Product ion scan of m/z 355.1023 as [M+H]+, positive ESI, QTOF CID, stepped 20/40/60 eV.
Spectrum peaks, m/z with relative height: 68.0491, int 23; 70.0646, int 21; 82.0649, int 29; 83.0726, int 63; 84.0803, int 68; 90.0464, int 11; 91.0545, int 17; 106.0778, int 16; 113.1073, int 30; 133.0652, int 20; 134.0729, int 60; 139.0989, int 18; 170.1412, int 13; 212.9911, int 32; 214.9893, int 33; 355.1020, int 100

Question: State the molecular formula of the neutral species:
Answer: C16H23BrN2O2
Question: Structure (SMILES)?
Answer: CNC1CCN(C(=O)C(C)Oc2ccc(C)cc2Br)CC1
